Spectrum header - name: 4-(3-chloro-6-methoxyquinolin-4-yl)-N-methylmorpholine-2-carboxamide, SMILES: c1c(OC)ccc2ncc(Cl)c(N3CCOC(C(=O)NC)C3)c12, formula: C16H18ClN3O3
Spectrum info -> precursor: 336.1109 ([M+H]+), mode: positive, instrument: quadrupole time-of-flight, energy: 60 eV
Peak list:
strong (>30%): 151.019 178.031 179.014 207.034 219.033 221.048
medium (5-30%): 116.050 165.035 177.027 190.030 191.037 192.045 193.053 203.038 206.031 235.064
CCS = 173.5
